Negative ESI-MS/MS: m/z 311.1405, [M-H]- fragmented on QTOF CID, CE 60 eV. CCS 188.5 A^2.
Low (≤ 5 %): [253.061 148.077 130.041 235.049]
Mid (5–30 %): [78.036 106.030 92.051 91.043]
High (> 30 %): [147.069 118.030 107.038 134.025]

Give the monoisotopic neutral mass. 312.1474. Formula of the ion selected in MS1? C18H19N2O3-. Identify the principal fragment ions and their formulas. 147.069 C9H9NO-; 118.030 C7H4NO-; 107.038 C6H5NO-. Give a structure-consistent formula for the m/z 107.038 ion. C6H5NO-. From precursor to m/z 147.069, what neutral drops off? C9H10NO2. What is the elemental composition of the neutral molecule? C18H20N2O3. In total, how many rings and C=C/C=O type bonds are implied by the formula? 10. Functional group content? amide; benzene ring. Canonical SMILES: CCOc1ccc(NC(=O)c2ccc(NC(=O)CC)cc2)cc1.
